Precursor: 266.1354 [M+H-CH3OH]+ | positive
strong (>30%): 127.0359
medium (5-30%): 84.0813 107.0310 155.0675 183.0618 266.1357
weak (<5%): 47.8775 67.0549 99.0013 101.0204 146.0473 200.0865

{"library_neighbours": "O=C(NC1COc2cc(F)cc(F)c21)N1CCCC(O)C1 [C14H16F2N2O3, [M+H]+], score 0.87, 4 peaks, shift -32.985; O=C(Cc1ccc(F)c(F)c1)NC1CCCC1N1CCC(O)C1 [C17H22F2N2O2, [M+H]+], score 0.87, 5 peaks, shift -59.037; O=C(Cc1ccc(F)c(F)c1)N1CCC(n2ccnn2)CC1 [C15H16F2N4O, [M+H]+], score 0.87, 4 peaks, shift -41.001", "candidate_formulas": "C16H21F2NO2 (+1.0 ppm), C8H20FN7O4 (-5.9 ppm), C9H18F3N7O (+6.2 ppm), C9H24N5O4P (-7.6 ppm); 19 CHNOPSFCl formulas within 10 ppm", "formula": "C16H21F2NO2", "groups": "amide; methoxy; benzene ring; aryl fluoride", "smiles": "COCC1CCC1NC(=O)CCCc1cc(F)ccc1F", "instrument": "Bruker timsTOF Pro 2", "collision_energy": "20/40/60 eV combined", "ccs": "155.5"}
